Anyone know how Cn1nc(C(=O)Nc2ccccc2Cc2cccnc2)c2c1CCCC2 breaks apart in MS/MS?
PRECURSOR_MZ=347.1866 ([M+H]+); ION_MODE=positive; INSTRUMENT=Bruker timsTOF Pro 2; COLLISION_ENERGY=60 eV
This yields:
67.0540 | 3; 77.0382 | 3; 93.0449 | 2; 94.0653 | 5; 135.0557 | 11; 135.0919 | 2; 163.0870 | 100
